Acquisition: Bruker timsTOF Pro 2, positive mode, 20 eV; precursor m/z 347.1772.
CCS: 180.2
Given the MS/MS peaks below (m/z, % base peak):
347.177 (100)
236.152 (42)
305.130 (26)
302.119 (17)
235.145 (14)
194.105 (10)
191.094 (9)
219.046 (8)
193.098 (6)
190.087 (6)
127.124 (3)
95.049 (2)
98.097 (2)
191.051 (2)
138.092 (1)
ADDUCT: [M+H]+
FORMULA: C19H23FN2O3
SMILES: CC1CN(C(=O)c2ccc(COc3ccccc3F)o2)CC1N(C)C
